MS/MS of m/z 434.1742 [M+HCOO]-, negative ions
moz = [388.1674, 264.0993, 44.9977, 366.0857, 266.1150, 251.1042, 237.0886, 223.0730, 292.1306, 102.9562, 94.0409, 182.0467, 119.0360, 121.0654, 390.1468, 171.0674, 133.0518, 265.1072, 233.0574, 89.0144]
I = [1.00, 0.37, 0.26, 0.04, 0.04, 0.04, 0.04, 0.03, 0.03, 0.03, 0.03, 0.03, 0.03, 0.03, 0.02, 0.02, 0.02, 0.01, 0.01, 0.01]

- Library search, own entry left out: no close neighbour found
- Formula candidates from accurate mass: C13H30ClFN5O3P (+0.3 ppm), C21H20FN7 (-1.1 ppm), C15H28ClN7OS (-1.2 ppm), C16H28F4NO3P (+4.4 ppm); 45 CHNOPSFCl formulas within 5 ppm
- State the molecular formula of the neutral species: C21H20FN7
- Key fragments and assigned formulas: 388.1674 C21H19FN7-, 266.1150 C13H12N7-, 264.0993 C13H10N7-, 251.1042 C13H11N6-, 237.0886 C12H9N6-
- Which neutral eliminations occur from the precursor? CH2O2 (formic acid from the adduct) to 388.1674
- Best-matching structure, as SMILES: n1cc(-c2cc(Nc3cnccn3)nc(NC(C)c3ccc(F)cc3)c2)cn1C
- Record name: ilginatinib
- Instrument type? Orbitrap ID-X, MSn scans merged into one pseudo-MS2
- Collision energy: stepped or merged NCE 15/20/40/60
